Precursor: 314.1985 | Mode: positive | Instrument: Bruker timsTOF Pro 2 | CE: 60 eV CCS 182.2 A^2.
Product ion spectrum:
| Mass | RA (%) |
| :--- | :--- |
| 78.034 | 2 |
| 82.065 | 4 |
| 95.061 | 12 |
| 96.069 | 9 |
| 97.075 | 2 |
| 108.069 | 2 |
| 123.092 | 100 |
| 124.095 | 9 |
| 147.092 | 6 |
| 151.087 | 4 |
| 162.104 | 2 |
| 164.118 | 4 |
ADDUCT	[M+H]+
FORMULA	C17H23N5O
SMILES	Cc1c(CC(=O)Nc2ccc(N3CCCC3)cn2)c(C)nn1C
NAME	N-[5-(pyrrolidin-1-yl)pyridin-2-yl]-2-(1,3,5-trimethyl-1H-pyrazol-4-yl)acetamide
